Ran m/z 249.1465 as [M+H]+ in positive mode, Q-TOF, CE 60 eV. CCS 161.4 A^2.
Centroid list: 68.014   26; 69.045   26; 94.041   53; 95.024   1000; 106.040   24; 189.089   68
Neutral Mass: 248.1386
Precursor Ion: C11H17N6O+
Fragments: 189.089 C8H9N6+; 95.024 C4H3N2O+; 94.041 C4H4N3+
Formula: C11H16N6O
Rdbe: 7
Groups: amide, pyrazole
Smiles: CCCn1cc(C(=O)Nc2nc(C)n(C)n2)cn1
